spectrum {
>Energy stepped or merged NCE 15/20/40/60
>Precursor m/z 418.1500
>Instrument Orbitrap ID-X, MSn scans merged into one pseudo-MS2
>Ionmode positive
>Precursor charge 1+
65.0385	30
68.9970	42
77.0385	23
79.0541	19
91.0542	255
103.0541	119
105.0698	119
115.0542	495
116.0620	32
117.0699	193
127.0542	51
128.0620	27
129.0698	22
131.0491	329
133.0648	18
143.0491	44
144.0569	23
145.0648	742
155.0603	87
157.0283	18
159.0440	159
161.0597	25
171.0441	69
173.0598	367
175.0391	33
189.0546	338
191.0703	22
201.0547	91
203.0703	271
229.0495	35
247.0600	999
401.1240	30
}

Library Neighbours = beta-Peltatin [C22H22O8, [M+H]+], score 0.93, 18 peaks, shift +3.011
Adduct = [M+NH4]+
Candidate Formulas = C18H20F3N2O3P (-0.5 ppm), C21H20O8 (+0.9 ppm), C15H22F2O10 (-4.8 ppm), C11H18F6N4O5 (-4.9 ppm); 93 CHNOPSFCl formulas within 5 ppm
Formula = C21H20O8
Np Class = Shikimates and Phenylpropanoids > Lignans > Arylnaphthalene and aryltetralin lignans
Name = 4-hydroxy-9-(4-hydroxy-3,5-dimethoxy-phenyl)-5a,6,8a,9-tetrahydro-5H-isobenzofuro[6,5-f][1,3]benzodioxol-8-one
Smiles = COc1cc(C2c3cc4c(c(O)c3CC3COC(=O)C32)OCO4)cc(OC)c1O
Reported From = Podophyllum peltatum, Sinopodophyllum hexandrum, Linum flavum, Linum capitatum and others
